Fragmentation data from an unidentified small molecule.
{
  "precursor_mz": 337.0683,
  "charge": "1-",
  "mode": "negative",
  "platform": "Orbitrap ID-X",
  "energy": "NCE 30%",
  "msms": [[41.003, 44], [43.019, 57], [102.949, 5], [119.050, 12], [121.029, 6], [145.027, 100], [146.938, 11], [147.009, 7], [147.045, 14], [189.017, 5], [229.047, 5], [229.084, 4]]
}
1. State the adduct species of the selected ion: [M-H]-
2. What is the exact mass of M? 338.0766
3. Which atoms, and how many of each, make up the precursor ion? C17H12F3O4-
4. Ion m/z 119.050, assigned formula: C8H7O-
5. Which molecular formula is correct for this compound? C17H13F3O4
6. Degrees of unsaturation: 10
7. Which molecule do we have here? 2-((1-(2-(trifluoromethyl)phenyl)ethoxy)carbonyl)benzoic acid
8. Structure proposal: CC(OC(=O)c1ccccc1C(=O)O)c1ccccc1C(F)(F)F
